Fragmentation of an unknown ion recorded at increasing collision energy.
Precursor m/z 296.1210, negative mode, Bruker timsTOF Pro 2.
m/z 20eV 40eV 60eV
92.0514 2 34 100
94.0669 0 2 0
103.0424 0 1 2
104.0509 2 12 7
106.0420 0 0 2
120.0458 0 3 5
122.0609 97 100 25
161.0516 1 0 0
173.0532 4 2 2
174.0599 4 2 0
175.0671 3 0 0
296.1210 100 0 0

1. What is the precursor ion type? [M-H]-
2. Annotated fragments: 122.0609 C7H8NO-, 104.0509 C7H6N-
3. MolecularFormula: C17H16FN3O
4. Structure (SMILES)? OCc1cccc(NCc2c[nH]nc2-c2ccc(F)cc2)c1
